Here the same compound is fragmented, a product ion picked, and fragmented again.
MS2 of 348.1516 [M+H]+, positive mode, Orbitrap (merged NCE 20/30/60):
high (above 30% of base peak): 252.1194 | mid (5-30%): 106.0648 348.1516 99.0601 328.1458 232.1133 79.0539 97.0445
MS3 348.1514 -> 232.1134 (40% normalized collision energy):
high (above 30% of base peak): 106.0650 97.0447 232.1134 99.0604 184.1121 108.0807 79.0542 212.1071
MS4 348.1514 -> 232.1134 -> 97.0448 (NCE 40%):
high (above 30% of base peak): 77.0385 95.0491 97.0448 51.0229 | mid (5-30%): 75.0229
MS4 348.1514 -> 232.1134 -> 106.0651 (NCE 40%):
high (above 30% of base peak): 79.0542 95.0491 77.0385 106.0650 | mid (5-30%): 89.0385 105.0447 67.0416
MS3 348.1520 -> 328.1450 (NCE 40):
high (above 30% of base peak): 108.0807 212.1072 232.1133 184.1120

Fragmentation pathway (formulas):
C18H20F2N3O2+ -(C4H5FN2O)-> C14H15FNO+ -(C8H9NO)-> C6H6F+
C18H20F2N3O2+ -(C4H5FN2O)-> C14H15FNO+ -(C7H7FO)-> C7H8N+
C18H20F2N3O2+ -(FH)-> C18H19FN3O2+
Formula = C18H19F2N3O2
Smiles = O=C(Nc1cccc(Cn2cccnc2=O)c1)C1CCCC(F)(F)C1
Name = 3,3-difluoro-N-{3-[(2-oxo-1,2-dihydropyrimidin-1-yl)methyl]phenyl}cyclohexane-1-carboxamide
